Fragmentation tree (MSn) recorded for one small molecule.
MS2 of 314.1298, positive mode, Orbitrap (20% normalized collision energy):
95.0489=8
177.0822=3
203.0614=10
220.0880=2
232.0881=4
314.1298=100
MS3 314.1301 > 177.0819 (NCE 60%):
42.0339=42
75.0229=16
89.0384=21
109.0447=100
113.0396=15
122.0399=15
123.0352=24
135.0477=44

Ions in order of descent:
C17H17FN3O2+ -(C7H7NO2)-> C10H10FN2+
{"adduct": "[M+H]+", "formula": "C17H16FN3O2", "smiles": "Cn1nc(-c2ccc(F)cc2)cc1C(=O)NCCc1ccoc1"}
